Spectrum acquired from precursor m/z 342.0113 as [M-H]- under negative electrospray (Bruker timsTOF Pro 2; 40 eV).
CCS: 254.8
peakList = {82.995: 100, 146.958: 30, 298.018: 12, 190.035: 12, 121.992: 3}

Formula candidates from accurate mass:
C13H13NO6S2 (+0.4 ppm), C16H7ClFN3O3 (+7.5 ppm), C9H10ClF3N5O2P (-7.9 ppm), C8H17Cl2F2N3OS2 (+8.0 ppm), C11H7F6N3OS (-8.2 ppm); 110 CHNOPSFCl formulas within 10 ppm
Molecular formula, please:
C13H13NO6S2
Which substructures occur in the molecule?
carboxylic acid, sulfonamide, morpholine, furan, thiophene
Output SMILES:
O=C(O)c1cc(S(=O)(=O)N2CCOCC2c2ccco2)cs1
